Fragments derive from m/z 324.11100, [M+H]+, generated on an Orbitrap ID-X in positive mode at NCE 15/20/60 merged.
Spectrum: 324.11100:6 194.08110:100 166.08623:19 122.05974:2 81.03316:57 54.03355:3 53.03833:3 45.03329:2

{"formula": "C15H18ClN3O3", "rdbe": "8", "name": "4-{5-[(4-chloro-3,5-dimethyl-1H-pyrazol-1-yl)methyl]-2-furoyl}morpholine", "smiles": "C1COCCN1C(=O)c1ccc(Cn2nc(C)c(Cl)c2C)o1"}
